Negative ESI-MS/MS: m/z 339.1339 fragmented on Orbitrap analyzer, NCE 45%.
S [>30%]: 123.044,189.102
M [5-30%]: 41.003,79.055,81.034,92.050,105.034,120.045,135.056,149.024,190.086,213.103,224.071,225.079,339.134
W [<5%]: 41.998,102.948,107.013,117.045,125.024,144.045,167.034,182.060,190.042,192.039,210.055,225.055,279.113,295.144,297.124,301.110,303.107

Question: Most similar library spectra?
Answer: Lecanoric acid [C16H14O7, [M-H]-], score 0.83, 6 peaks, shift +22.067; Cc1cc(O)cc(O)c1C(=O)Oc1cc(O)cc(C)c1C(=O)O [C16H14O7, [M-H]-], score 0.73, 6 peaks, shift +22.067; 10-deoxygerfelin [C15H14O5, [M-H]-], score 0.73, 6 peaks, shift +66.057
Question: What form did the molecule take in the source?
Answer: [M-H]-
Question: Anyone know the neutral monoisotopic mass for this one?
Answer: 340.1423
Question: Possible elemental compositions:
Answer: C13H21N6O3P (-0.3 ppm), C15H24F3O3P (-1.0 ppm), C19H20N2O4 (-3.3 ppm); 30 CHNOPSFCl formulas within 5 ppm
Question: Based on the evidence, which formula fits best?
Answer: C19H20N2O4
Question: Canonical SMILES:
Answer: Cc1cc(=O)oc(C)c1C(=O)Nc1ccccc1C(=O)N1CCCC1
Question: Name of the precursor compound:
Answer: 4,6-dimethyl-2-oxo-N-[2-(1-pyrrolidinylcarbonyl)phenyl]-2H-pyran-5-carboxamide
